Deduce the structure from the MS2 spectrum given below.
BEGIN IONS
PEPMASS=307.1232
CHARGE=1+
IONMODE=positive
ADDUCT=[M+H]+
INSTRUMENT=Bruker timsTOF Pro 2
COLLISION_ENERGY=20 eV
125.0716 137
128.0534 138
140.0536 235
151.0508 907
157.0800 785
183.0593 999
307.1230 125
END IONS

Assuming [M+H]+, what neutral mass results? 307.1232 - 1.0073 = 306.1159 Da.
Tolerance 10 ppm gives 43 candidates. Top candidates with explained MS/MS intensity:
C11H19FN4O3S -0.9 ppm, 100%
C12H23N2O3PS -2.5 ppm, 100%
C14H18N4O2S +2.9 ppm, 100%
Tie-break: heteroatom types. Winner C14H18N4O2S (+2.9 ppm, RDBE 8); runner-up C11H19FN4O3S needs more element kinds.
MS2 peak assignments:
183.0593 C8H11N2OS+, loss of C6H8N2O
157.0800 C7H13N2S+, loss of C7H6N2O2
151.0508 C7H7N2O2+, loss of C7H12N2S
140.0536 C7H10NS+, loss of C7H9N3O2
128.0534 C6H10NS+, loss of C8H9N3O2
125.0716 C6H9N2O+, loss of C8H10N2OS
Fragment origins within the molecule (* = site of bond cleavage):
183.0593 *C(=O)NCC(C)c1nc(C)cs1
157.0800 *NCC(C)c1nc(C)cs1
151.0508 *C(=O)Nc1c[nH]c(=O)c(C)c1
140.0536 *CC(C)c1nc(C)cs1
Annotation: Cc1csc(C(C)CNC(=O)Nc2c[nH]c(=O)c(C)c2)n1, C14H18N4O2S
